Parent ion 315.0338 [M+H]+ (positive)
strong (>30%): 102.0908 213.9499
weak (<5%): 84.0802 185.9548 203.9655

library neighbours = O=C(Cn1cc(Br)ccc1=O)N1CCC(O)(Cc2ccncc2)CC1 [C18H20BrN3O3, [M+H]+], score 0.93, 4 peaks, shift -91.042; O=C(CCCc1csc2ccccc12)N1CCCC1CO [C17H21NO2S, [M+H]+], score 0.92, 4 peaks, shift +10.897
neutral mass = 314.0266
formula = C12H15BrN2O3
fragments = 213.9499 C7H5BrNO2+, 185.9548 C6H5BrNO+, 102.0908 C5H12NO+, 84.0802 C5H10N+
smiles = C1N(C(=O)Cn2cc(Br)ccc2=O)CC1(O)CC
instrument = Orbitrap ID-X
collision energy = 20% (normalized)
